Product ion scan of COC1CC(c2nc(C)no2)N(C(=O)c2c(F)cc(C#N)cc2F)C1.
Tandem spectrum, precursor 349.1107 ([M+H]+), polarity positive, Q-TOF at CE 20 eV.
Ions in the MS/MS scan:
strong (>30%): 265.0786 [C13H11F2N2O2+]
medium (5-30%): 166.0102 [C8H2F2NO+] 233.0520 [C12H7F2N2O+] 349.1108 [C16H15F2N4O3+]
